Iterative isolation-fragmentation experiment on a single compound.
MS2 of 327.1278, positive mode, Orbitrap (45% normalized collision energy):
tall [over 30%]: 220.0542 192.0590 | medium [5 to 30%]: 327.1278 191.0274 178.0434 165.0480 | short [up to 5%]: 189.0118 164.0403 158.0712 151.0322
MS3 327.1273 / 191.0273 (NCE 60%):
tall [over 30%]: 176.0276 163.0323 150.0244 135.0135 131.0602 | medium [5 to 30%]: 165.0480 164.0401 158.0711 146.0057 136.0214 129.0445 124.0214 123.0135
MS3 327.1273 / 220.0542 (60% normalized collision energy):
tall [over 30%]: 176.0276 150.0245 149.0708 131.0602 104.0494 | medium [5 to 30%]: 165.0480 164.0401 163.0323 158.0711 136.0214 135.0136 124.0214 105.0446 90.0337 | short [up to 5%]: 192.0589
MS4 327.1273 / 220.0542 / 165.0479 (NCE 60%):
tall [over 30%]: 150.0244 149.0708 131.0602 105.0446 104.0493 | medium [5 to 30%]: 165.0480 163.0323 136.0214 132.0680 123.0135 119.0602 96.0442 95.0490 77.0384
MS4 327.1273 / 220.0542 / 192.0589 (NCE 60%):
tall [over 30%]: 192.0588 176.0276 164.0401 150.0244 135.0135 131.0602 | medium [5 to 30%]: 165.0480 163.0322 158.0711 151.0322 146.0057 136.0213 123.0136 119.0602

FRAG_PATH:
C17H19N4OS+, minus C8H12N2 gives C9H7N2OS+
C17H19N4OS+, minus C7H9N gives C10H10N3OS+, minus C2HNO gives C8H9N2S+
C17H19N4OS+, minus C7H9N gives C10H10N3OS+, minus CO gives C9H10N3S+
{"adduct": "[M+H]+", "formula": "C17H18N4OS", "smiles": "c1ccccc1CNC(=O)c1sc2nccc(N(C)C)c2c1N", "name": "3-amino-N-benzyl-4-(dimethylamino)thieno[2,3-b]pyridine-2-carboxamide"}
